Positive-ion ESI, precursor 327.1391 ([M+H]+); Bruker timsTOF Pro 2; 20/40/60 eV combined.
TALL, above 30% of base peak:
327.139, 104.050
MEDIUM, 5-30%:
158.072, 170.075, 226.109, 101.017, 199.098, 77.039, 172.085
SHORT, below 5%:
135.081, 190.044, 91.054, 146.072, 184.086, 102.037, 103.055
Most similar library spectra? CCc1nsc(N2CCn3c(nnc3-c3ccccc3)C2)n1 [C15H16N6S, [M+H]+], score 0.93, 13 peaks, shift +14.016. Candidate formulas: C16H18N6S (+1.4 ppm), C12H23FN2O5S (+2.0 ppm), C12H26N2O4S2 (-4.8 ppm), C15H22N2O4S (+5.5 ppm), C10H23ClN6O2S (+8.1 ppm); 52 CHNOPSFCl formulas within 10 ppm. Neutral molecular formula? C16H18N6S. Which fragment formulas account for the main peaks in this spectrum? 199.098 C11H11N4+; 170.075 C7H12N3S+; 158.072 C9H8N3+; 77.039 C6H5+. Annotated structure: CC(C)c1nsc(N2CCn3c(nnc3-c3ccccc3)C2)n1.
